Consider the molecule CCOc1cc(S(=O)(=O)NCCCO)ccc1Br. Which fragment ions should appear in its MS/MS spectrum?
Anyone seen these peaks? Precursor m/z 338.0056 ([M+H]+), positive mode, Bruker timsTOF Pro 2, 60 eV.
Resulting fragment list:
# intense [over 30%]
91.055 [C7H7+]
# moderate [5 to 30%]
92.025,92.062 [C7H8+],105.033,107.012,116.934,119.050 [C8H7O+],142.950 [C5H4Br+],156.946,186.941
CCS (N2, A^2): 167.2
